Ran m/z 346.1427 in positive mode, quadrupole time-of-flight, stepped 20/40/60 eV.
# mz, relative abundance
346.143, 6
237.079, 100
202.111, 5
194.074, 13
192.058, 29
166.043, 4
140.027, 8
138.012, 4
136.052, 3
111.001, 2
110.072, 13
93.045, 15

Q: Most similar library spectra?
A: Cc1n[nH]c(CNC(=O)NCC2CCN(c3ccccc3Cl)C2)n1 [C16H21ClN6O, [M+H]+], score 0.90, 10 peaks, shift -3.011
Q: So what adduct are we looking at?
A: [M+H]+
Q: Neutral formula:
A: C17H20ClN5O
Q: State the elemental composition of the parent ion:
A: C17H21ClN5O+
Q: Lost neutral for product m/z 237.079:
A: C5H7N3
Q: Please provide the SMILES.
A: O=C(NCc1cnccn1)NCC1CCN(c2ccc(Cl)cc2)C1
